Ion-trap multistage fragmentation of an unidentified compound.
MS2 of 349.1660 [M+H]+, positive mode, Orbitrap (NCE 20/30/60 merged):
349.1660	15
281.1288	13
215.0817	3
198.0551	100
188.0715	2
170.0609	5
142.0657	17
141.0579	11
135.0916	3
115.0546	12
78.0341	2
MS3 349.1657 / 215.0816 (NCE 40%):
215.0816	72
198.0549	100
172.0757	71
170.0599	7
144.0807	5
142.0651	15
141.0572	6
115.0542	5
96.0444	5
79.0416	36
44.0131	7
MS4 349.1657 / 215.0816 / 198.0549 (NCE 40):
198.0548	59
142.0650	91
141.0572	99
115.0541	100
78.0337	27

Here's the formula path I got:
C20H21N4O2+, minus C8H10N2 gives C12H11N2O2+, minus H3N gives C12H8NO2+
What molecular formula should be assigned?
C20H20N4O2
Any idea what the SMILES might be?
c1cnn(CC2CC(NC(=O)c3ccc(Oc4cccnc4)cc3)C2)c1
